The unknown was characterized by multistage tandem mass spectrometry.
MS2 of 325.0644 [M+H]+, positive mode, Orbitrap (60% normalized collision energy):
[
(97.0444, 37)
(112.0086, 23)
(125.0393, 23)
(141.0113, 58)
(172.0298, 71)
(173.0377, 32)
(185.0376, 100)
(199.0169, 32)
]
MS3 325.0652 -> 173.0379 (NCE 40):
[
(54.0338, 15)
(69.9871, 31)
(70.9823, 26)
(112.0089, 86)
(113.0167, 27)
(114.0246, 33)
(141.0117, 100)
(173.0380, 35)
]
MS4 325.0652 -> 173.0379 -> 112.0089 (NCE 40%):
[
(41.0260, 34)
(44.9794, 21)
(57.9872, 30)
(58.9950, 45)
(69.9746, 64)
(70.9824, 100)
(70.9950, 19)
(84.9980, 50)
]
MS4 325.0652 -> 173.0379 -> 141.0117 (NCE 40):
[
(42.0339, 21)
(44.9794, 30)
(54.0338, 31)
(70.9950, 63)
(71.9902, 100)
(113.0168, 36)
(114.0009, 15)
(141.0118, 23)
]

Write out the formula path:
C14H14FN2O4S+ -(C8H5FO2)-> C6H9N2O2S+ -(C2H5O2)-> C4H4N2S+
C14H14FN2O4S+ -(C8H5FO2)-> C6H9N2O2S+ -(CH4O)-> C5H5N2OS+
From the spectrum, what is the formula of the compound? C14H13FN2O4S. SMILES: COC(=O)c1sc(NC(=O)COc2ccccc2F)nc1C. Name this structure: methyl 2-{[(2-fluorophenoxy)acetyl]amino}-4-methyl-1,3-thiazole-5-carboxylate.
